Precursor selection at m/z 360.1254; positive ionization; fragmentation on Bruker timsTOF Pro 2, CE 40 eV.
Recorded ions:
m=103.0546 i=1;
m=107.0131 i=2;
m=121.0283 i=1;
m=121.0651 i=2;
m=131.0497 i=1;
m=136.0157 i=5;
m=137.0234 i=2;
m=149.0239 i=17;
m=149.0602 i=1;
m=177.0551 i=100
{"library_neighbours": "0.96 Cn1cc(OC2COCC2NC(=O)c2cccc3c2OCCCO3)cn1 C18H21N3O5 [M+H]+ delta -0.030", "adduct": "[M+H]+", "candidate_formulas": "C19H18FNO5 (+3.4 ppm), C12H27ClN3O3PS (-5.0 ppm), C7H18F5N7O2S (+5.1 ppm); 85 CHNOPSFCl formulas within 10 ppm", "formula": "C19H18FNO5", "smiles": "c12cccc(C(=O)NCC(C(=O)O)c3ccc(F)cc3)c1OCCCO2"}
